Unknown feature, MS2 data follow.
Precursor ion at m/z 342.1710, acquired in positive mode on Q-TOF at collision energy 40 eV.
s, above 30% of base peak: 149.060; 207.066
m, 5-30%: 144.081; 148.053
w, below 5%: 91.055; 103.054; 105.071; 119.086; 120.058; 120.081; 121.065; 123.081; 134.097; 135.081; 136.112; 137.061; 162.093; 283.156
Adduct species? [M+H]+. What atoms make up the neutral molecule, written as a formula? C20H23NO4. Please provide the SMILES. CCc1cccc(C)c1NC(=O)c1cc(C)c(OCC(=O)O)c(C)c1.
